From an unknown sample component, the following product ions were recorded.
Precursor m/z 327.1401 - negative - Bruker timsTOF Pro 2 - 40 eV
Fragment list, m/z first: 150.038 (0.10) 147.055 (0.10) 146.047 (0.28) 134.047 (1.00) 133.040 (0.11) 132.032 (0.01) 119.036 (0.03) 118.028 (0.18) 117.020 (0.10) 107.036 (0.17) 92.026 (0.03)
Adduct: [M-H]-
Neutral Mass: 328.1470
Precursor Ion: C16H19N6S-
Fragments: 147.055 C6H5N5-, 146.047 C6H4N5-, 134.047 C5H4N5-, 133.040 C5H3N5-, 119.036 C5H3N4-, 118.028 C5H2N4-, 117.020 C5HN4-
Diagnostic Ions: 134.047 = deprotonated adenine
Formula: C16H20N6S
Rdbe: 10
Groups: tertiary amine; aniline nitrogen; thioether; benzene ring; imidazole; pyrimidine
Smiles: CSc1ccc(C(CNc2ncnc3nc[nH]c23)N(C)C)cc1
